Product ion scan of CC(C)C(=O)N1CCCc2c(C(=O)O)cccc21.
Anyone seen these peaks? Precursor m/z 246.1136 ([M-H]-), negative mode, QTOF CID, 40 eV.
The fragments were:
86.060 / 22; 90.034 / 2;
103.055 / 9; 115.056 / 22;
116.051 / 13; 128.051 / 36;
130.066 / 29; 132.082 / 17;
186.094 / 3; 202.123 / 100
Collision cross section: 163.3
